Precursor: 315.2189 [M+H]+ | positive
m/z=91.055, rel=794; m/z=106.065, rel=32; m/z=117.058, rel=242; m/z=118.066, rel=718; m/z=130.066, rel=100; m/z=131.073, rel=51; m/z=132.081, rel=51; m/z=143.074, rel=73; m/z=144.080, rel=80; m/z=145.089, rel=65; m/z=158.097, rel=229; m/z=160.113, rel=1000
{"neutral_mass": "314.2107", "formula": "C18H26N4O", "smiles": "CCc1nnc(C(C)N(C)Cc2ccccc2N2CCCC2)o1", "instrument": "Bruker timsTOF Pro 2", "collision_energy": "60 eV", "ccs": "173.4"}
